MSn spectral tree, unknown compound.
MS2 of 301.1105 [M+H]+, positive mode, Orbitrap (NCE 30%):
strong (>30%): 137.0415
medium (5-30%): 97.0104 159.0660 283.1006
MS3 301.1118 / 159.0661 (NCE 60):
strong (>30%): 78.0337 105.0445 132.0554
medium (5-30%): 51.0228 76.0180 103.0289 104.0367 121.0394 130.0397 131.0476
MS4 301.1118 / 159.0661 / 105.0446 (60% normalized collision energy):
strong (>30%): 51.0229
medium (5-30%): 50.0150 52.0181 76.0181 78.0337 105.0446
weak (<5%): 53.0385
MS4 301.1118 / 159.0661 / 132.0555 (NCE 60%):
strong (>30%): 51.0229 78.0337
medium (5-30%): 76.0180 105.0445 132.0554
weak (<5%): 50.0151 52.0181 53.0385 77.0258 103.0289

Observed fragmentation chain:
C15H17N4OS+, minus C7H10OS gives C8H7N4+, minus C2H2N2 gives C6H5N2+
C15H17N4OS+, minus C7H10OS gives C8H7N4+, minus CHN gives C7H6N3+
{"formula": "C15H16N4OS", "smiles": "CC(O)(CNc1ncnc2cnccc12)Cc1ccsc1"}
